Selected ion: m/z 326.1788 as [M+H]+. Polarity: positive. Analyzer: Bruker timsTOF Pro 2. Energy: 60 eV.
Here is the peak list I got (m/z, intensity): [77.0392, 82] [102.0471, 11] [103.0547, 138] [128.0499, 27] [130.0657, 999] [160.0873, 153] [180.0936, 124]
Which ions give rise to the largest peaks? 180.0936 C9H11FN3+; 160.0873 C9H10N3+; 130.0657 C9H8N+; 77.0392 C6H5+. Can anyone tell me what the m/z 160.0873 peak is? C9H10N3+. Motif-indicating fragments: 77.0392 = phenyl. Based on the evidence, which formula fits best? C18H20FN5. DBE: 11. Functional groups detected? secondary amine; aniline nitrogen; benzene ring; indole; pyrrolidine. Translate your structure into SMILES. FC1CC(CNCc2cccc3[nH]ccc23)N(c2cccnn2)C1.
